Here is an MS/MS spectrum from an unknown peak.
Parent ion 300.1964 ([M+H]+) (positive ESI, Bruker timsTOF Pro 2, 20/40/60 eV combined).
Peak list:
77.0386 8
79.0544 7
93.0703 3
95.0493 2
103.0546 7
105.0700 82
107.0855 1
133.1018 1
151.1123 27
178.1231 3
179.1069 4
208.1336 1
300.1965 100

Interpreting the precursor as [M+H]+ gives M = 300.1964 - 1.0073, i.e. 299.1891 Da.
At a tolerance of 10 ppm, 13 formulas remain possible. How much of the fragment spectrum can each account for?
C16H26FNO3 -1.8 ppm, 95%
C19H25NO2 +2.0 ppm, 100%
C12H22FN7O +7.1 ppm, 97%
C16H29NO2S -9.3 ppm, 95%
Fragment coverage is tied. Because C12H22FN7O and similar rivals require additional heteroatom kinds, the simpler C19H25NO2 is chosen (+2.0 ppm; RDBE 8).
Top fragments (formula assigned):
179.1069 C11H15O2+, loss of C8H11N
151.1123 C10H15O+, loss of C9H11NO
105.0700 C8H9+, loss of C11H17NO2
103.0546 C8H7+, loss of C11H19NO2
93.0703 C7H9+, loss of C12H17NO2
79.0544 C6H7+, loss of C13H19NO2
77.0386 C6H5+, loss of C13H21NO2; phenyl
Cleavage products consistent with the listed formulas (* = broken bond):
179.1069 *C(=O)C12CC3CC(CC(O)(C3)C1)C2
151.1123 *C12CC3CC(C1)CC(O)(C3)C2
105.0700 *Cc1ccccc1C
103.0546 *Cc1ccccc1C
The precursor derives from 3-hydroxy-N-[(2-methylphenyl)methyl]adamantane-1-carboxamide (C19H25NO2), SMILES C1C2(O)CC3CC(C2)CC1(C(=O)NCc1ccccc1C)C3.
